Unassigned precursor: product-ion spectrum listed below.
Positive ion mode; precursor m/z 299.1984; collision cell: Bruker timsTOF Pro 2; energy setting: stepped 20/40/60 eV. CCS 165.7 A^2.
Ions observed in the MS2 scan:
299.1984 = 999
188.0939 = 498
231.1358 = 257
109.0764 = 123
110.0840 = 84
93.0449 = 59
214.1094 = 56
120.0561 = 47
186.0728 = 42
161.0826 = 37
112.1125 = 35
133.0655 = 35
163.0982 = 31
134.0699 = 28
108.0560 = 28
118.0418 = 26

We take [M+H]+, so the intact neutral weighs 299.1984 - 1.0073 = 298.1911 Da.
Searched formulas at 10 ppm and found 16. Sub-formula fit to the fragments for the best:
C16H22N6 +1.8 ppm, 91%
C8H26N8O2S +4.0 ppm, 61%
C15H26N2O4 +6.3 ppm, 40%
The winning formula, C16H22N6, shows a +1.8 ppm deviation and RDBE 9.
Proposed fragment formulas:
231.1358 C11H15N6+, loss of C5H8
214.1094 C11H12N5+, loss of C5H11N
188.0939 C9H10N5+, loss of C7H13N
161.0826 C8H9N4+, loss of C8H14N2
120.0561 C6H6N3+, loss of C10H17N3
110.0840 C6H10N2+, loss of C10H13N4
109.0764 C6H9N2+, loss of C10H14N4
The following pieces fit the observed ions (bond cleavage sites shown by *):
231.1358 *N1CCN(c2cncc(-n3cccn3)n2)CC1
214.1094 *CCN(CC*)c1cncc(-n2cccn2)n1
161.0826 *c1cncc(N2CCN(*)CC2)n1
Identified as C1CCC(N2CCN(c3cncc(-n4cccn4)n3)CC2)C1 (molecular formula C16H22N6).
